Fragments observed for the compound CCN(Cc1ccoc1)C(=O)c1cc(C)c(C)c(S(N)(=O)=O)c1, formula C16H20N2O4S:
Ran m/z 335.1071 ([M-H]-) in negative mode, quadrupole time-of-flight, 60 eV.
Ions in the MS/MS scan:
above 30% of base peak: [78.9739 [HNO2S-],79.9817 [H2NO2S-],183.0355 [C8H9NO2S-]]
5-30%: [61.9714 [NOS-],63.9633 [O2S-],77.9661 [NO2S-],119.0743]
below 5%: [119.0484,119.0527,145.0781,174.0565,191.1177]
